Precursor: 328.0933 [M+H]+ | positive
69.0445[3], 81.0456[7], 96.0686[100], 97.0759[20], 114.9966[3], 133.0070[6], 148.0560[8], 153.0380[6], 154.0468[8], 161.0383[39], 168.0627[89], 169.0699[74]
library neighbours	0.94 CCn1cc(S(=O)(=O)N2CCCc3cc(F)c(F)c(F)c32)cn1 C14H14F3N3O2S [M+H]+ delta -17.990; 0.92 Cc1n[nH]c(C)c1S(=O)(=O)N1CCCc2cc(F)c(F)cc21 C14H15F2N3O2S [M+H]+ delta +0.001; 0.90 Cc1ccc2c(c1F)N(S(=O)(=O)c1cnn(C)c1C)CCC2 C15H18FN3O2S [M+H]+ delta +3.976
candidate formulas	C17H17N3S2 (-1.1 ppm), C8H14F5N3O5 (+2.0 ppm), C14H15F2N3O2S (+2.2 ppm), C8H18ClN7O3S (-6.2 ppm); 68 CHNOPSFCl formulas within 10 ppm
formula	C14H15F2N3O2S
smiles	CCn1cc(S(=O)(=O)N2CCCc3cc(F)c(F)cc32)cn1
instrument	Bruker timsTOF Pro 2
collision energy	40 eV
ccs	172.5
